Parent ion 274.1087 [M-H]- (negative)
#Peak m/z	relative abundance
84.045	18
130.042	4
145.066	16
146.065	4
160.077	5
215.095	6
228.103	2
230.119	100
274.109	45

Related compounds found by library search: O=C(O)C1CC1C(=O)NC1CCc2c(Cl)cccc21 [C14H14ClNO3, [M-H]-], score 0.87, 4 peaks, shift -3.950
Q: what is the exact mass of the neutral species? 275.1158
Write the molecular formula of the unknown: C15H17NO4
Precursor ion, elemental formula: C15H16NO4-
Give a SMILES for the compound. COc1cccc2c1CCC2NC(=O)C1(C(=O)O)CC1
Instrument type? Bruker timsTOF Pro 2
Collision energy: 20 eV
CCS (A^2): 172.3
